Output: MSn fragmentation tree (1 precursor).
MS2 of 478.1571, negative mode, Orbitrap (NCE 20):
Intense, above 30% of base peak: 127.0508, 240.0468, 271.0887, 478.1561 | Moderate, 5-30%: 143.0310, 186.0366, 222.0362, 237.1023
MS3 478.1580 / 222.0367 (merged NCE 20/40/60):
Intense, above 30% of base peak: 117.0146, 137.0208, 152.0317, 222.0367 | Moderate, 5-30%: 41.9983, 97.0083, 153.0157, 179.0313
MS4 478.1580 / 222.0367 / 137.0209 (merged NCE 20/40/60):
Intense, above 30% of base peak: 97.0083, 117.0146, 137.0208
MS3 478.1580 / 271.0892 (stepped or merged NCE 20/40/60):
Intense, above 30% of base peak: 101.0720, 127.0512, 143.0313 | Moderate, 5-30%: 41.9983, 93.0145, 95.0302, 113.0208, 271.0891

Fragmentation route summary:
C26H22F2N3O4-, minus C15H16N2O2 gives C11H6F2NO2-, minus C3H3NO2 gives C8H3F2-
1. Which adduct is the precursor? [M-H]-
2. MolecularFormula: C26H23F2N3O4
3. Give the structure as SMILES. CC(NC(=O)C(O)c1cc(F)cc(F)c1)C(=O)NC1C(=O)N(C)c2ccccc2-c2ccccc21
